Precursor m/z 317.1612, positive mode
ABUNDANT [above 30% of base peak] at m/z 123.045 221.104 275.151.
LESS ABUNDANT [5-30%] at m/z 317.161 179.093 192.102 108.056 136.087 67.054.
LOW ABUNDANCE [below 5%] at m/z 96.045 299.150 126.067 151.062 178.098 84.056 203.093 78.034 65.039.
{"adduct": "[M+H]+", "formula": "C16H20N4O3", "precursor_ion": "C16H21N4O3+", "groups": "amide, pyrrolidine, furan, pyrazole", "smiles": "CC(=O)Nc1ccn(C2CCN(C(=O)c3cc(C)c(C)o3)C2)n1", "instrument": "Bruker timsTOF Pro 2", "collision_energy": "20/40/60 eV combined", "ccs": "169.5"}
